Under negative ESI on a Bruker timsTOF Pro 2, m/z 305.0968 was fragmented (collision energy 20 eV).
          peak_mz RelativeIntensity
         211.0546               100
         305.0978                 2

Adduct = [M-H]-
Neutral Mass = 306.1038
Candidate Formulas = C15H18N2O3S (+0.9 ppm), C23H14O (-1.3 ppm), C12H19FN2O4S (-2.9 ppm), C7H14F4N6O3 (-7.4 ppm); 51 CHNOPSFCl formulas within 10 ppm
Formula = C15H18N2O3S
Groups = amide, sulfonamide, benzene ring
Smiles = CNS(=O)(=O)c1ccc2c(c1)N(C(=O)C1=CCCC1)CC2
